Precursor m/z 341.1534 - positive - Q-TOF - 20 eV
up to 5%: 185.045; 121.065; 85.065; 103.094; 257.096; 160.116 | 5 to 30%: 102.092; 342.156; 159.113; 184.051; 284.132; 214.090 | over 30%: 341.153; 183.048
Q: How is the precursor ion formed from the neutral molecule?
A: [M+H]+
Q: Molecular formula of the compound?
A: C16H24N2O4S
Q: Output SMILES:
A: CC(c1ccc(S(C)(=O)=O)cc1)N(C)C(=O)NCC1CCCO1
